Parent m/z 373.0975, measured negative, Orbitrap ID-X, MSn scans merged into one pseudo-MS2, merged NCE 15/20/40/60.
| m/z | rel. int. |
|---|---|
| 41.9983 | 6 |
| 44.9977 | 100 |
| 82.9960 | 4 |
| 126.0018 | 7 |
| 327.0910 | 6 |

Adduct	[M+HCOO]-
Neutral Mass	328.0994
Formula	C16H16N4O2S
Diagnostic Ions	41.9983 = cyanate
Smiles	COc1ccc(Cn2cc(CNC(=O)c3cccs3)nn2)cc1
